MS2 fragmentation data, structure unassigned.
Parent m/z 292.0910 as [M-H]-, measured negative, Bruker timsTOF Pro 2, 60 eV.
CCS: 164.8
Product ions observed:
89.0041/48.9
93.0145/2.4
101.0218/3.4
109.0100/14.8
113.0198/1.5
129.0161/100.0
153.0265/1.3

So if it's [M-H]-, the molecule itself is 292.0910 + 1.0073 = 293.0983 Da.
Mass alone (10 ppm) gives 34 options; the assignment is C14H13F2N3O2, error +2.4 ppm, RDBE 9.
Going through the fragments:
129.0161 C6H3F2O-, loss of C8H9N3O
109.0100 C6H2FO-, loss of C8H10FN3O
101.0218 C5H3F2-, loss of C9H9N3O2
Which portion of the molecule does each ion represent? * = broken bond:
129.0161 *Oc1ccc(F)c(F)c1
Taken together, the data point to O=C(COc1ccc(F)c(F)c1)Nc1n[nH]cc1C1CC1 (C14H13F2N3O2).
